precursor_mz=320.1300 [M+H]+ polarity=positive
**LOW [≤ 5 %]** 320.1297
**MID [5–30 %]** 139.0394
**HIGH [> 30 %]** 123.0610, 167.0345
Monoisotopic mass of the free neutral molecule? 319.1220
Anyone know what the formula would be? C17H18FNO4
Which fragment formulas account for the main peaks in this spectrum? 167.0345 C8H7O4+; 139.0394 C7H7O3+; 123.0610 C8H8F+
What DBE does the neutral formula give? 9
Enter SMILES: Cc1cc(F)ccc1CN(C)C(=O)COc1c(C)occc1=O
Which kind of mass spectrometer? Bruker timsTOF Pro 2
Energy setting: 20 eV
Collision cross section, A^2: 171.7
